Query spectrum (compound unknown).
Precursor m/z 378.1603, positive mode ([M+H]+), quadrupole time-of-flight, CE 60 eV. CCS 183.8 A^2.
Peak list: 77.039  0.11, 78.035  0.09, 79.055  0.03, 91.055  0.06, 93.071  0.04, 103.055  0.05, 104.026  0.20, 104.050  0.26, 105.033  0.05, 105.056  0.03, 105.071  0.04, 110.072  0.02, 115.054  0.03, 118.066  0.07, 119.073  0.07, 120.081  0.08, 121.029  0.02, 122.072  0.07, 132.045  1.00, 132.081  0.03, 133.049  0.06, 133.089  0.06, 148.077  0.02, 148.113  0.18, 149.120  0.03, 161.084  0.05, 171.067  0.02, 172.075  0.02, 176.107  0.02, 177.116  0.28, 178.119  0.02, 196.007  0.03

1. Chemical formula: C17H23N5O3S
2. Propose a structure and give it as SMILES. CCN(CC)C(=O)c1ccc(S(=O)(=O)NCc2nncn2C2CC2)cc1
